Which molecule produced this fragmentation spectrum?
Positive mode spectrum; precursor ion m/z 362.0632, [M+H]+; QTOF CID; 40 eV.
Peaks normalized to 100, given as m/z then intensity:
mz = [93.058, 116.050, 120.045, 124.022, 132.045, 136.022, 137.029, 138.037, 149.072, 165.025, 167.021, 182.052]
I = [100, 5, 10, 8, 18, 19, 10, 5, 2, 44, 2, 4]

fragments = 165.025 C8H7NOS+, 136.022 C7H6NS+, 93.058 C6H7N+
formula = C16H15N3O3S2
smiles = Cc1cc(C#N)ccc1S(=O)(=O)Nc1ccccc1SCC(N)=O
